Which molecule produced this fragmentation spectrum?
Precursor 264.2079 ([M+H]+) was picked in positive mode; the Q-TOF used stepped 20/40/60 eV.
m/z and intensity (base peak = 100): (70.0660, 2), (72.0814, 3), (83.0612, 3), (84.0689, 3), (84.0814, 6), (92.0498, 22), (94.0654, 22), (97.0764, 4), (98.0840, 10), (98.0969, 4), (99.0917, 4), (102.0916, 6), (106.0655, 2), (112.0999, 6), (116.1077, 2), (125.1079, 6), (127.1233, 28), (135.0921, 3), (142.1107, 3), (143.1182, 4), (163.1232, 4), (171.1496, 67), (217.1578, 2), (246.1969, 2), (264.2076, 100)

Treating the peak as [M+H]+ leaves a neutral of 264.2079 - 1.0073 = 263.2006 Da.
Candidates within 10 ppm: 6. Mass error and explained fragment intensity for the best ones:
C12H26FN3O2 -1.1 ppm, 65%
C15H25N3O +3.3 ppm, 95%
C8H22FN9 +9.1 ppm, 34%
C12H29N3OS -9.5 ppm, 65%
The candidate C15H25N3O wins on explained fragment intensity; error +3.3 ppm, RDBE 5.
Major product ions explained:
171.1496 C9H19N2O+, loss of C6H7N
127.1233 C7H15N2+, loss of C8H11NO
98.0840 C5H10N2+, loss of C10H16NO
94.0654 C6H8N+, loss of C9H18N2O
92.0498 C6H6N+, loss of C9H20N2O
The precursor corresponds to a C15H25N3O species with structure c1(CN2CCN(CC(C)O)C(CC)C2)cccnc1.
